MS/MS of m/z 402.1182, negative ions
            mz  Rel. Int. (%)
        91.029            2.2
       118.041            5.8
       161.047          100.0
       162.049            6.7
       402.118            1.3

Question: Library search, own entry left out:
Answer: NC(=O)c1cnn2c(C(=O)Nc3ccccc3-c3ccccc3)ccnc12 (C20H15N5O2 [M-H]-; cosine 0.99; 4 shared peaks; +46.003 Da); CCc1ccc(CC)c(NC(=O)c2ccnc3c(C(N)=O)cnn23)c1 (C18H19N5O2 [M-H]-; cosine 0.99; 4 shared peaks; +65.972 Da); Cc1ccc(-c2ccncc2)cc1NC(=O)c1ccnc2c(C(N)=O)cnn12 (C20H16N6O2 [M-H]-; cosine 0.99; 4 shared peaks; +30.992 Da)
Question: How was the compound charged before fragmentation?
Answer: [M-H]-
Question: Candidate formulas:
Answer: C19H16F3N5O2 (-0.3 ppm), C9H22F5N7OS2 (+1.8 ppm), C18H21ClF3N3O2 (-4.9 ppm), C22H20F3NOS (+9.2 ppm); 149 CHNOPSFCl formulas within 10 ppm
Question: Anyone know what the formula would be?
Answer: C19H16F3N5O2
Question: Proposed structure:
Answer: NC(=O)c1cnn2c(C(=O)NC3(c4cccc(C(F)(F)F)c4)CCC3)ccnc12
Question: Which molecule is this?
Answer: N7-{1-[3-(trifluoromethyl)phenyl]cyclobutyl}pyrazolo[1,5-a]pyrimidine-3,7-dicarboxamide
Question: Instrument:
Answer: Bruker timsTOF Pro 2
Question: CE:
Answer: stepped 20/40/60 eV
Question: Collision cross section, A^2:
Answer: 203.3
